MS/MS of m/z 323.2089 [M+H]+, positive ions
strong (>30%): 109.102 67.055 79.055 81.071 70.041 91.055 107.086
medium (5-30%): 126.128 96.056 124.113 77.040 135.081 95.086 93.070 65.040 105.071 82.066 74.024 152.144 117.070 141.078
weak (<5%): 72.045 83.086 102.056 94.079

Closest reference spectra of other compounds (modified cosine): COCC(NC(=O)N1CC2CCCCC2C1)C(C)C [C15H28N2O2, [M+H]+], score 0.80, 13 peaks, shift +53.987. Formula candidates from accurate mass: C16H26N4O3 (+3.5 ppm), C14H23FN8 (-4.2 ppm), C14H28F2N4S (+4.2 ppm), C16H34O2S2 (+5.0 ppm), C11H27ClN8O (+6.2 ppm); 18 CHNOPSFCl formulas within 10 ppm. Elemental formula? C16H26N4O3. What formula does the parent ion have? C16H27N4O3+. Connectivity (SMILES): C(NC(=O)C(C)n1cncn1)(C(=O)OCC)C1CCCCCC1. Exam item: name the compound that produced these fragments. ethyl 2-cycloheptyl-2-[2-(1H-1,2,4-triazol-1-yl)propanamido]acetate. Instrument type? Bruker timsTOF Pro 2. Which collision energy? 60 eV.
